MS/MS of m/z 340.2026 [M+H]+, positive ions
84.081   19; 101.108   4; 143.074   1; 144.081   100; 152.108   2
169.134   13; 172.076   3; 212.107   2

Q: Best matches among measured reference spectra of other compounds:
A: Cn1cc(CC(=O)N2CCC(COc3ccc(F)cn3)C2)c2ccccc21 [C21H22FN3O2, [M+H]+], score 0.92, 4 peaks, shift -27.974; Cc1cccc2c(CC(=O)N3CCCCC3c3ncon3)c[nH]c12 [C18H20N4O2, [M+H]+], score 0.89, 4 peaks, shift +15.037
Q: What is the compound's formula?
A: C20H25N3O2
Q: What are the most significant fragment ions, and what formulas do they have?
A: 169.134 C9H17N2O+; 144.081 C10H10N+; 84.081 C5H10N+
Q: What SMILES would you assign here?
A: Cc1cccc2c(CC(=O)N3CCC(NC(=O)C4CC4)CC3)c[nH]c12
Q: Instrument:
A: Bruker timsTOF Pro 2
Q: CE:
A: 40 eV
Q: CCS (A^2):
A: 185.7
